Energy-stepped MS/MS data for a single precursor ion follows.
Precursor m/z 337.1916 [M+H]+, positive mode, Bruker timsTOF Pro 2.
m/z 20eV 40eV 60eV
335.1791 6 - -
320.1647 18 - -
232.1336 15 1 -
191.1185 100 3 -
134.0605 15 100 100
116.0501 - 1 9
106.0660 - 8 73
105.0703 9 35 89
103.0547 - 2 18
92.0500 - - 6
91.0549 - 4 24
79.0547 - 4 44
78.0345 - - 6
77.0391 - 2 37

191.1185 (C11H15N2O+) dominates at low energy and 134.0605 (C8H8NO+) at high energy.
FRAGMENTS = 320.1647 C21H22NO2+; 191.1185 C11H15N2O+; 134.0605 C8H8NO+; 106.0660 C7H8N+; 105.0703 C8H9+; 103.0547 C8H7+; 91.0549 C7H7+; 79.0547 C6H7+
FORMULA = C21H24N2O2
SMILES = C(=O)(CC(C)c1ccccc1)N(Cc1cccc(C(N)=O)c1)C1CC1
